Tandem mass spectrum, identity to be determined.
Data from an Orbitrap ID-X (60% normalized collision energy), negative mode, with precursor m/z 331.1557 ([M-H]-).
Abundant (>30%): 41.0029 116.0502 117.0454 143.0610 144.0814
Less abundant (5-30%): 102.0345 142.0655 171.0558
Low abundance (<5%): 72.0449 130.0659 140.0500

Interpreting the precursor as [M-H]- gives M = 331.1557 + 1.0073, i.e. 332.1630 Da.
Searched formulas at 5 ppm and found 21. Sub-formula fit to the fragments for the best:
C10H18F2N10O -1.0 ppm, 95%
C15H20F4N4 +1.7 ppm, 81%
C20H20N4O -2.2 ppm, 100%
C20H20N4O is favoured by the fragmentation data (-2.2 ppm; RDBE 13).
Explaining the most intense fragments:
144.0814 C10H10N-, loss of C10H9N3O
143.0610 C9H7N2-, loss of C11H12N2O
117.0454 C7H5N2-, loss of C13H14N2O
116.0502 C8H6N-, loss of C12H13N3O
41.0029 C2HO-, loss of C18H18N4
Matched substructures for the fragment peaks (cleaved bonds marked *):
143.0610 *CCc1[nH]nc2ccccc12
117.0454 *c1[nH]nc2ccccc12
116.0502 *C(*)c1cccc(C#N)c1
Conclusion: N-[1-(3-cyanophenyl)ethyl]-3-(1H-indazol-3-yl)-N-methylpropanamide, C20H20N4O, CC(c1cccc(C#N)c1)N(C)C(=O)CCc1[nH]nc2ccccc12.
Remember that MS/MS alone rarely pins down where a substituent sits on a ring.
